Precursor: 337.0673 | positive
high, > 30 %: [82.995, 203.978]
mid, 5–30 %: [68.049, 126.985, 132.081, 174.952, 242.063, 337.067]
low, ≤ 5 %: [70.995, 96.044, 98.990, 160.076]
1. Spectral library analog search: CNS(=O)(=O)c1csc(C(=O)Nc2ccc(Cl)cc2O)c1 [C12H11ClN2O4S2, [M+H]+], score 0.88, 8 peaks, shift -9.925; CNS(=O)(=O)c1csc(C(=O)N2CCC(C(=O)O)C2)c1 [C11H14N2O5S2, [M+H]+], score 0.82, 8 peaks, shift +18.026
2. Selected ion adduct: [M+H]+
3. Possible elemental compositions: C14H18ClFO4S (+0.6 ppm), C15H16N2O3S2 (-0.6 ppm), C11H16ClF3O6 (+3.8 ppm); 56 CHNOPSFCl formulas within 5 ppm
4. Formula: C15H16N2O3S2
5. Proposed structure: CNS(=O)(=O)c1csc(C(=O)N2CCc3cccc(C)c32)c1
6. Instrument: Orbitrap ID-X
7. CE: merged NCE 20/30/60
